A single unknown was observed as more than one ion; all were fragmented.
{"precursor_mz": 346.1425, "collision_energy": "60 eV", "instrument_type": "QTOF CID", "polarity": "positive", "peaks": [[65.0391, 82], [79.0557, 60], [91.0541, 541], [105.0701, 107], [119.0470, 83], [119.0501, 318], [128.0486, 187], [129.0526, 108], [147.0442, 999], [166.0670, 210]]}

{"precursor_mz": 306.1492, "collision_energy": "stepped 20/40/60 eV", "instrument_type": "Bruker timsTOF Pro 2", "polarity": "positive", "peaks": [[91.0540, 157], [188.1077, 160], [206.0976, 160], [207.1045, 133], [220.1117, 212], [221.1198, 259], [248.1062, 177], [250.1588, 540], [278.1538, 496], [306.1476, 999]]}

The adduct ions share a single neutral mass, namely 323.1533 from 346.1425 as [M+Na]+, 323.1525 from 306.1492 as [M+H-H2O]+.
Question: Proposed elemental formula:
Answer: C20H21NO3
Question: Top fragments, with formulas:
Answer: from the [M+H-H2O]+ precursor, 278.1538 C19H20NO+; 250.1588 C18H20N+; 248.1062 C17H14NO+; 221.1198 C16H15N+; 220.1117 C16H14N+
Question: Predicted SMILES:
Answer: CCN(C(=O)C1Cc2ccccc2C(=O)O1)c1cc(C)ccc1C
